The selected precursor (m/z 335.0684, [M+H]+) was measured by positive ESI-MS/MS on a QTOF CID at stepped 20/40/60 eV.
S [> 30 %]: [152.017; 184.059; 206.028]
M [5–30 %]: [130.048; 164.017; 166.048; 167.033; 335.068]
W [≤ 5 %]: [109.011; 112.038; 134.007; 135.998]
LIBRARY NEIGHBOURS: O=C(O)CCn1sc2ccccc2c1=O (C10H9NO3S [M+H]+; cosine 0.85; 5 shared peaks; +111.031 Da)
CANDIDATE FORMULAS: C19H6N6O (+2.4 ppm), C13H13F3N2O3S (+3.7 ppm), C14H20FO2PS2 (-4.5 ppm), C10H20ClFN2O3S2 (+7.0 ppm); 106 CHNOPSFCl formulas within 10 ppm
FORMULA: C13H13F3N2O3S
PRECURSOR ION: C13H14F3N2O3S+
FRAGMENTS: 166.048 C6H7F3NO+; 130.048 C3H7F3NO+
GROUPS: amide, alcohol, benzene ring, trifluoromethyl
NAME: 3-(3-oxo-2,3-dihydro-1,2-benzothiazol-2-yl)-N-[(2S)-3,3,3-trifluoro-2-hydroxypropyl]propanamide
SMILES: O=C(CCn1sc2ccccc2c1=O)NCC(O)C(F)(F)F
